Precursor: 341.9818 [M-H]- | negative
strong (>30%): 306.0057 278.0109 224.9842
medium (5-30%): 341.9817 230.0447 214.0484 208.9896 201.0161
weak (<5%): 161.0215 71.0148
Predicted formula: C11H9ClF3NO4S
Propose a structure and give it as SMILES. O=C(O)C1CCN1S(=O)(=O)c1cc(C(F)(F)F)ccc1Cl
Instrument: Bruker timsTOF Pro 2
Collision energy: 20 eV
CCS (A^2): 161.4
